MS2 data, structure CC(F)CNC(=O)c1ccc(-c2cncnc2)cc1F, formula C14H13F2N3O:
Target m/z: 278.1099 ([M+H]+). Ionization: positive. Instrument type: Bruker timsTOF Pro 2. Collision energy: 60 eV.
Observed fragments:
- over 30%: 126.0346 146.0407
- 5 to 30%: 173.0510 154.0408 201.0480 99.0235 144.0462 119.0307
- up to 5%: 100.0169 124.0172 75.0236 101.0220 95.0303 93.0120
